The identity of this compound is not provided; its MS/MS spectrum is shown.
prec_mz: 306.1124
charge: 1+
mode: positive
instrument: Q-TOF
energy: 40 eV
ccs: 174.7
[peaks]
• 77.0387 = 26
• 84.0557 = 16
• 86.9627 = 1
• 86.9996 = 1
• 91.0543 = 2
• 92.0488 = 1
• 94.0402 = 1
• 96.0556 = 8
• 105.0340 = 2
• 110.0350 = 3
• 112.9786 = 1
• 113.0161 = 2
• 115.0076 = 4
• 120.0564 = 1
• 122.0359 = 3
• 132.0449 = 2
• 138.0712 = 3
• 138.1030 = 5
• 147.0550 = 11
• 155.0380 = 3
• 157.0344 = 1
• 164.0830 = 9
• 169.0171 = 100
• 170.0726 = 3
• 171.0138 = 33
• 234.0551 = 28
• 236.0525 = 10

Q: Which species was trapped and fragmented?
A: [M+H]+
Q: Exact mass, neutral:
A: 305.1043
Q: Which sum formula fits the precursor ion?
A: C14H17ClN5O+
Q: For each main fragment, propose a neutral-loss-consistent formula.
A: 234.0551 C10H9ClN5+; 169.0171 C7H6ClN2O+; 147.0550 C8H7N2O+; 138.1030 C7H12N3+; 115.0076 C4H4ClN2+; 96.0556 C4H6N3+; 84.0557 C3H6N3+
Q: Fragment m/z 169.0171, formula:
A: C7H6ClN2O+
Q: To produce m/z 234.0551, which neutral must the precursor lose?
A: C4H8O
Q: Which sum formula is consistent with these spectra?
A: C14H16ClN5O
Q: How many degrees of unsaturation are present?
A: 9
Q: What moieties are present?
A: amide, pyrazole, aryl chloride
Q: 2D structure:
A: O=C(Nc1ccnn1CC1CC1)c1[nH]nc(C2CC2)c1Cl
